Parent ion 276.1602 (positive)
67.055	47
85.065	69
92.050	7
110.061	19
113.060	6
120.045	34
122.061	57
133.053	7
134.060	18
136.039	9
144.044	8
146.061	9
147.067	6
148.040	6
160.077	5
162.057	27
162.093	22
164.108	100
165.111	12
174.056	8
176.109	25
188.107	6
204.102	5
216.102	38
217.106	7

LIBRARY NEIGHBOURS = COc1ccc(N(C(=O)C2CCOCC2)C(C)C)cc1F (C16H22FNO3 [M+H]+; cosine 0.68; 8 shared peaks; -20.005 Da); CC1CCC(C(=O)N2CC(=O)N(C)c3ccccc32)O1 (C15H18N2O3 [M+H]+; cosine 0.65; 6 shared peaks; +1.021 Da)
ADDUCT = [M+H]+
NEUTRAL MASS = 275.1521
FORMULA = C16H21NO3
FRAGMENTS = 164.108 C10H14NO+; 122.061 C7H8NO+; 85.065 C5H9O+
GROUPS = amide; benzene ring
SMILES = C1COCC(C(=O)N2CC(CC)Oc3ccccc32)C1
INSTRUMENT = Bruker timsTOF Pro 2
COLLISION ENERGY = 40 eV
CCS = 161.0
